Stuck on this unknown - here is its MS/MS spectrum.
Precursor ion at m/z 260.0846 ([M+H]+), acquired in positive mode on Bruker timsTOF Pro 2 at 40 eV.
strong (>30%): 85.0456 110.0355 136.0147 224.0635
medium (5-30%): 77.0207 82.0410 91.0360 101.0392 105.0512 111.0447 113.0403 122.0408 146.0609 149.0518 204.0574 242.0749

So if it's [M+H]+, the molecule itself is 260.0846 - 1.0073 = 259.0773 Da.
Filtering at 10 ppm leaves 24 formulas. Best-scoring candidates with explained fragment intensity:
C10H11F2N3O3 +1.8 ppm, 93%
C8H16F2NO4P -4.5 ppm, 92%
C13H10FN3O2 +6.2 ppm, 89%
C10H14FN3O2S -6.8 ppm, 92%
C10H11F2N3O3 accounts for the largest share of fragment intensity and is selected (+1.8 ppm, RDBE 6).
Taking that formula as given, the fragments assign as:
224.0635 C10H8F2N3O+, loss of two waters (H4O2)
113.0403 C6H6FO+, loss of C4H6FN3O2
105.0512 C5H7F2+, loss of C5H5N3O3
85.0456 C5H6F+, loss of C5H6FN3O3
77.0207 C3H3F2+, loss of C7H9N3O3
Here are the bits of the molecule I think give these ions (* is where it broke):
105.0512 *CC1CC(F)(F)C1
77.0207 *CC(F)(F)C*
Pretty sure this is O=C(CC1CC(F)(F)C1)Nc1cc(C(=O)O)[nH]n1 - formula checks out as C10H11F2N3O3.
